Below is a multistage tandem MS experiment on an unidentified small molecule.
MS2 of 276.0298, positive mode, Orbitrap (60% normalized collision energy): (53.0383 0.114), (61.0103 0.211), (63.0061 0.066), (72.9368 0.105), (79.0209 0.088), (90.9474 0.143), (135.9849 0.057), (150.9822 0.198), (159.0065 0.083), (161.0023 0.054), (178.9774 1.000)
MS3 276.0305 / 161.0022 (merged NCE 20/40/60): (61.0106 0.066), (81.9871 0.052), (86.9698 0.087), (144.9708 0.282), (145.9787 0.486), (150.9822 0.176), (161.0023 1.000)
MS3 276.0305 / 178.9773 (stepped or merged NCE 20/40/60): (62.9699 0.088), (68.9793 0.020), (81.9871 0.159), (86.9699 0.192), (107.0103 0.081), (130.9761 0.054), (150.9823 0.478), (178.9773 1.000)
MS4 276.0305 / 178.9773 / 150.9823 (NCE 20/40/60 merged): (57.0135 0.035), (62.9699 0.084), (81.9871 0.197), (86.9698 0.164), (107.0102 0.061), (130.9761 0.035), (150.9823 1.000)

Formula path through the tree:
C11H9F3NO2S+, minus C5H7NO gives C6H2F3OS+, minus CO gives C5H2F3S+
Question: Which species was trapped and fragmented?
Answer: [M+H-H2O]+
Question: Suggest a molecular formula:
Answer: C11H10F3NO3S
Question: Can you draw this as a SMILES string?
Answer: C1CC1(CNC(=O)c1cscc1C(F)(F)F)C(=O)O
